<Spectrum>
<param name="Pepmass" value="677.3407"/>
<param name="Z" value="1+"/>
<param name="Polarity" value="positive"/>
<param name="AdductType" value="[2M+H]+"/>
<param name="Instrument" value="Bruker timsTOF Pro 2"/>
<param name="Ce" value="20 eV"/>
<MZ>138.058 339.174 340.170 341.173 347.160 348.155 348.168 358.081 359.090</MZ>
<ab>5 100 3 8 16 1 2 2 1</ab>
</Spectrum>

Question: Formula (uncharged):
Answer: C17H26N2O3S
Question: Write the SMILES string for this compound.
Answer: CS(=O)(=O)CCCNC(=O)NC1CCCC1Cc1ccccc1
